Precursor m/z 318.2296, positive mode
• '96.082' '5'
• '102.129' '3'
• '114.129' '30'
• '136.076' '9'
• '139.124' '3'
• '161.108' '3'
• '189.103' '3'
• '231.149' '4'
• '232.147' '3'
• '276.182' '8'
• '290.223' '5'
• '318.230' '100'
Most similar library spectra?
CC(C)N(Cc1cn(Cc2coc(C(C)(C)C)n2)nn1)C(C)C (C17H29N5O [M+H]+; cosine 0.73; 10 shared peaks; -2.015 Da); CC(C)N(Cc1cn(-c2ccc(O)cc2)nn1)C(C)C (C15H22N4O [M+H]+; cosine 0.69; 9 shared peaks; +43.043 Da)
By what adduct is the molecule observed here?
[M+H]+
Which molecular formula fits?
C17H27N5O
Peak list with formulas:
276.182 C14H22N5O+; 136.076 C8H10NO+; 114.129 C7H16N+; 96.082 C6H10N+
Structural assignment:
CC(C)N(Cc1cn(Cc2noc3c2CCCC3)nn1)C(C)C
Which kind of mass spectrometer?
Bruker timsTOF Pro 2
Which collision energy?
20 eV
Collision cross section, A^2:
183.7
